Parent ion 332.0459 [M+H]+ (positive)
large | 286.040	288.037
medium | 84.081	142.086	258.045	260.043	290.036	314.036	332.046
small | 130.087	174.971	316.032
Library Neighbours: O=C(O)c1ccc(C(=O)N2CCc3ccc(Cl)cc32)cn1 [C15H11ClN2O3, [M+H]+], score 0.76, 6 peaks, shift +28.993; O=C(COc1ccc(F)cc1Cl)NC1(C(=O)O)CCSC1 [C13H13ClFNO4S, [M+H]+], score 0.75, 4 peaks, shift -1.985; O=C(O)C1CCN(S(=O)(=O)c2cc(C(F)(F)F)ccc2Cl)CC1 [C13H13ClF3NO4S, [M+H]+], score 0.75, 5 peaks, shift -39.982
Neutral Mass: 331.0378
Candidate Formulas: C14H5N9S (-0.7 ppm), C14H15Cl2NO4 (+2.4 ppm), C13H10ClN7S (-6.2 ppm), C10H15F2NO5S2 (+8.0 ppm), C19H4F3N3 (+8.7 ppm); 89 CHNOPSFCl formulas within 10 ppm
Formula: C14H15Cl2NO4
Rdbe: 7
Smiles: O=C(O)C1CCCCN1C(=O)COc1cc(Cl)cc(Cl)c1
Instrument: Bruker timsTOF Pro 2
Collision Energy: 20 eV
Ccs: 178.1
